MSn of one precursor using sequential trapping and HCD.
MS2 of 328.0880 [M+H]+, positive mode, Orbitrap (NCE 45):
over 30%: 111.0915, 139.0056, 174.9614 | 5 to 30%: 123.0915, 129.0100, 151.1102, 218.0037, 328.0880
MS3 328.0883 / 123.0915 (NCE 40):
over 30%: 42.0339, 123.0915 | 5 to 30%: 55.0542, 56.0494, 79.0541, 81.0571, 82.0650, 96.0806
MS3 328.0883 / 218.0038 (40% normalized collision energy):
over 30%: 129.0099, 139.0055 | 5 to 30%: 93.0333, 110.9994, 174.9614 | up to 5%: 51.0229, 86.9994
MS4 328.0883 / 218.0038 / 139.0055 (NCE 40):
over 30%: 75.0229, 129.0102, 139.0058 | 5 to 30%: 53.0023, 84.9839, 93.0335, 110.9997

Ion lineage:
C14H19ClN3O2S+, minus C7H8ClNO2S gives C7H11N2+
C14H19ClN3O2S+, minus C6H10N2 gives C8H9ClNO2S+
1. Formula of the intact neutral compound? C14H18ClN3O2S
2. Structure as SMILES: O=S(=O)(NCCn1nc(C)c(C)c1C)c1ccc(Cl)cc1
